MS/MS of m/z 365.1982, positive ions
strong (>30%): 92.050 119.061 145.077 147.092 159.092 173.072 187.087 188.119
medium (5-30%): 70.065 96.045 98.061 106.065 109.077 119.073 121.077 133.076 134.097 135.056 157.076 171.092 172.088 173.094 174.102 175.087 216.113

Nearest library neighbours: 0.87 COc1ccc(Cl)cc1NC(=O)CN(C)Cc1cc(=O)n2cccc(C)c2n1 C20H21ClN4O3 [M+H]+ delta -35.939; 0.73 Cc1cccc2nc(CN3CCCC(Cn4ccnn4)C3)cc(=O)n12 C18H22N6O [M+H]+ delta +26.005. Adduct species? [M+H]+. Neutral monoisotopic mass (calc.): 364.1899. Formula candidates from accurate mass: C21H24N4O2 (+2.7 ppm), C16H30FN2O4P (-4.9 ppm), C15H29ClN4O4 (+8.8 ppm), C14H29N4O5P (+9.2 ppm), C15H29FN4O3S (-9.7 ppm); 47 CHNOPSFCl formulas within 10 ppm. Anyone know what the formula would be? C21H24N4O2. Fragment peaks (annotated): 159.092 C10H11N2+, 145.077 C9H9N2+, 92.050 C6H6N+. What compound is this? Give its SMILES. CCc1ccccc1NC(=O)CN(C)Cc1cc(=O)n2cc(C)ccc2n1. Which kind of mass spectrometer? Bruker timsTOF Pro 2. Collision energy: 60 eV. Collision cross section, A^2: 193.3.
